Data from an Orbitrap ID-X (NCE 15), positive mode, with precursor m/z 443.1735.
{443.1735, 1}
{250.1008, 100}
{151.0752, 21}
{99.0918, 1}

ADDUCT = [M+H]+
FORMULA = C22H26N4O4S
FRAGMENTS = 250.1008 C12H16N3OS+; 151.0752 C9H11O2+
SMILES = COc1ccc(CNC(=O)N2CCN(Cc3nc(-c4ccco4)cs3)CC2)cc1OC
